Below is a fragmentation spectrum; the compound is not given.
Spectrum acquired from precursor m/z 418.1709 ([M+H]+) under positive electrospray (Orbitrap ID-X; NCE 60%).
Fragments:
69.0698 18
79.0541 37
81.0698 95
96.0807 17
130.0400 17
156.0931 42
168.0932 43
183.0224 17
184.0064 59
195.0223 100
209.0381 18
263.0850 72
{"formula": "C20H24FN5O2S", "smiles": "CCc1ncnc(N(C)CC2CCN(C3=NS(=O)(=O)c4ccccc43)CC2)c1F"}
